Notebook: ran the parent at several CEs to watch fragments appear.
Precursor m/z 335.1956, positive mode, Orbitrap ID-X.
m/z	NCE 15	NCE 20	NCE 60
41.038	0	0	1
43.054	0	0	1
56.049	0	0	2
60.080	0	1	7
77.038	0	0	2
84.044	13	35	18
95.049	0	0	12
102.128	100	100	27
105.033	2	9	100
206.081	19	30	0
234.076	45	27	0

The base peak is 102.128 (C6H16N+) when the collision energy is low and 105.033 (C7H5O+) when it is high.
adduct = [M+H]+
fragments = 234.076 C12H12NO4+, 206.081 C11H12NO3+, 105.033 C7H5O+, 102.128 C6H16N+, 95.049 C6H7O+, 84.044 C4H6NO+
formula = C18H26N2O4
class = Amino acids, peptides, and analogues
smiles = CCCN(CCC)C(=O)C(CCC(=O)O)NC(=O)c1ccccc1
name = proglumide
